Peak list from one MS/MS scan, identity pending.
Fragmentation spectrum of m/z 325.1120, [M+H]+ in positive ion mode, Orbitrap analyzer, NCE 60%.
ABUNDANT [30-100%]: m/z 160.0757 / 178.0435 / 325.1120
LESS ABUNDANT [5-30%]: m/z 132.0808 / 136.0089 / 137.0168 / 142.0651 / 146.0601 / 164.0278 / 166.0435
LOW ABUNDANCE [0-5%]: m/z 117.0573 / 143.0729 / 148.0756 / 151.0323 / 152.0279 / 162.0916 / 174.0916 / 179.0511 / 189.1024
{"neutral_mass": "324.1045", "precursor_ion": "C17H17N4OS+", "formula": "C17H16N4OS", "rdbe": "12", "smiles": "O=c1cccc2n1CC1CC2CN(c2nc3cnccc3s2)C1"}
